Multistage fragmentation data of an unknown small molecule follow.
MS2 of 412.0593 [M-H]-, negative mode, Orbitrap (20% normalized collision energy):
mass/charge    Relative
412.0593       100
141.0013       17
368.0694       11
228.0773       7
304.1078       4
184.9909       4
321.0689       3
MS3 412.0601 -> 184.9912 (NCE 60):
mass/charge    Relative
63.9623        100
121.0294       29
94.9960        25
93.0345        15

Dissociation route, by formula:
C19H14N3O6S- -(C12H9N3O2)-> C7H5O4S-
Q: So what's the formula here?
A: C19H15N3O6S
Q: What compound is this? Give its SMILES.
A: Cc1cc([N+](=O)[O-])c(NS(=O)(=O)c2cccc(C(=O)O)c2)cc1-c1cccnc1
Q: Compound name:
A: Alofanib
